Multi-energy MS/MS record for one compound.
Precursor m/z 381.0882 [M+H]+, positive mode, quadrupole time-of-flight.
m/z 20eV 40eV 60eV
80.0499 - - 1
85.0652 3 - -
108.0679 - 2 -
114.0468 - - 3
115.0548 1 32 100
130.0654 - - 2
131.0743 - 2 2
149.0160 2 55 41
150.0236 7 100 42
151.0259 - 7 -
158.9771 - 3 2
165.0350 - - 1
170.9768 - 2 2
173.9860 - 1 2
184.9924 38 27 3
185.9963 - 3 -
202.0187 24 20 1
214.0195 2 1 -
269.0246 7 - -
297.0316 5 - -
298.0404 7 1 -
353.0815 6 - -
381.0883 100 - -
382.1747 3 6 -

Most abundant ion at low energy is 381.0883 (C17H19Cl2N4O2+); at high energy it is 115.0548 (C9H7+).
Fragments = 202.0187 C9H10Cl2N+; 184.9924 C9H7Cl2+; 150.0236 C9H7Cl+; 149.0160 C9H6Cl+; 115.0548 C9H7+
Formula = C17H18Cl2N4O2
Smiles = C1CC1(NC(=O)c1cn(CC2(C)COC2)nn1)c1c(Cl)cccc1Cl
Name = N-[1-(2,6-dichlorophenyl)cyclopropyl]-1-[(3-methyloxetan-3-yl)methyl]-1H-1,2,3-triazole-4-carboxamide
